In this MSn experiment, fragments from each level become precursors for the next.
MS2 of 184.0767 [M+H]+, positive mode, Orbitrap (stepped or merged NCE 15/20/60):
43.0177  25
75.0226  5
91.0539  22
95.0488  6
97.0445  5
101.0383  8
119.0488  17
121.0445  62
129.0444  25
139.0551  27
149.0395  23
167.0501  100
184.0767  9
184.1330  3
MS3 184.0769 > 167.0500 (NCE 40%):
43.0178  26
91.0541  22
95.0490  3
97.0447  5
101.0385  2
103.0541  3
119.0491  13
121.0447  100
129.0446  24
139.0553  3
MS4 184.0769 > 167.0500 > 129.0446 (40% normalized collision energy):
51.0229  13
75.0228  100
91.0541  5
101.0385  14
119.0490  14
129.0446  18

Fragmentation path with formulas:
C9H11FNO2+ -(H3N)-> C9H8FO2+
1. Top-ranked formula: C9H10FNO2
2. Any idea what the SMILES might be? CC(N)(C(=O)O)c1ccccc1F
